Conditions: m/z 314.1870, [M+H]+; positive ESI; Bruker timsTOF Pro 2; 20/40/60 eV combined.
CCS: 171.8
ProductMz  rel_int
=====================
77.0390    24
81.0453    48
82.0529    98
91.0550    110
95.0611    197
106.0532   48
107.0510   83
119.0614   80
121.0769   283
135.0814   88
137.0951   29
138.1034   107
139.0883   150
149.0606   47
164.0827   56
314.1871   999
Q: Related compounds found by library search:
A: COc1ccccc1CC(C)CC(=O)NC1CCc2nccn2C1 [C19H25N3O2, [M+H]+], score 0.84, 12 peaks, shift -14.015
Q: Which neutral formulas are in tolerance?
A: C11H23N9S (0.0 ppm), C9H25FN7O2P (+1.9 ppm), C18H23N3O2 (+2.2 ppm), C11H28N3O5P (+9.8 ppm); 25 CHNOPSFCl formulas within 10 ppm
Q: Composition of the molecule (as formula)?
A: C18H23N3O2
Q: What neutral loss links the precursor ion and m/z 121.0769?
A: C11H15NO2
Q: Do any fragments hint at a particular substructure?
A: 91.0550 = benzyl/tropylium
Q: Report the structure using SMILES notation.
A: CCOc1ccccc1CCC(=O)NC1CCc2nccn2C1
Q: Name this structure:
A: 3-(2-ethoxyphenyl)-N-{5H,6H,7H,8H-imidazo[1,2-a]pyridin-6-yl}propanamide
